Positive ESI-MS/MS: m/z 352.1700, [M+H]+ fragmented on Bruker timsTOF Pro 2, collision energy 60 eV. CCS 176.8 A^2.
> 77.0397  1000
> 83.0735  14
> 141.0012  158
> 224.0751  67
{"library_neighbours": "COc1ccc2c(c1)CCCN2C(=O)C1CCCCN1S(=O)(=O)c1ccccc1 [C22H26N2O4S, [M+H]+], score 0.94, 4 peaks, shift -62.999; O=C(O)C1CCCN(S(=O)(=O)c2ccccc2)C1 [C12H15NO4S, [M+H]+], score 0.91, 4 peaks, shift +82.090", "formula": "C17H25N3O3S", "precursor_ion": "C17H26N3O3S+", "fragments": "224.0751 C11H14NO2S+, 141.0012 C6H5O2S+, 77.0397 C6H5+", "smiles": "CN1CCN(C(=O)C2CCCCN2S(=O)(=O)c2ccccc2)CC1"}
